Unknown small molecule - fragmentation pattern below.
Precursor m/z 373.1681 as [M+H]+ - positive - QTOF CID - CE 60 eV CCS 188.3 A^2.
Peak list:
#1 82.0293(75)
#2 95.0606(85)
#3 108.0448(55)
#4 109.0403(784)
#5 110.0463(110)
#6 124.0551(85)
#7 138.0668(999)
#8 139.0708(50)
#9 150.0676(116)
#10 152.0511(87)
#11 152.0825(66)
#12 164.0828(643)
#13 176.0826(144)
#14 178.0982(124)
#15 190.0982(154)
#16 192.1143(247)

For [M+H]+ the neutral molecule weighs 373.1681 - 1.0073 = 372.1608.
Mass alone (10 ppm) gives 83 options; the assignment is C19H21FN4O3, error +2.8 ppm, RDBE 11.
Annotated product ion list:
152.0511 C8H7FNO+, loss of C11H15N3O2
124.0551 C7H7FN+, loss of C12H15N3O3
108.0448 C6H6NO+, loss of C13H16FN3O2
95.0606 C5H7N2+, loss of C14H15FN2O3
82.0293 C4H4NO+, loss of C15H18FN3O2
Output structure COc1ccnc(N2CCC(C(=O)N3CCOc4ccc(F)cc43)CC2)n1, formula C19H21FN4O3.
